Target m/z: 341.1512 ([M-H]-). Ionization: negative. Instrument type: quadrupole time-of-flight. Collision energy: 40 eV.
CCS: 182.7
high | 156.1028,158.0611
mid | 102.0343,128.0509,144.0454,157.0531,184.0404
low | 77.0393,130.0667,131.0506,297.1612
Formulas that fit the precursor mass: C10H24FN6O4P (+1.2 ppm), C19H22N2O4 (+1.5 ppm), C9H20F6N6O (-5.3 ppm), C14H22F4N2O3 (+5.3 ppm), C22H24ClF (+10.0 ppm); 58 CHNOPSFCl formulas within 10 ppm. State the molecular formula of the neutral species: C19H22N2O4. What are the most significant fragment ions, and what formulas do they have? 184.0404 C11H6NO2-; 158.0611 C10H8NO-; 157.0531 C10H7NO-; 156.1028 C8H14NO2-; 144.0454 C9H6NO-. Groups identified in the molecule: carboxylic acid, amide, benzene ring, pyridine, pyrrolidine. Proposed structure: c12ccccc1n(CC(=O)N1CCC(C(=O)O)(C(C)C)C1)ccc2=O. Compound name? 1-[2-(4-oxo-1,4-dihydroquinolin-1-yl)acetyl]-3-(propan-2-yl)pyrrolidine-3-carboxylic acid.
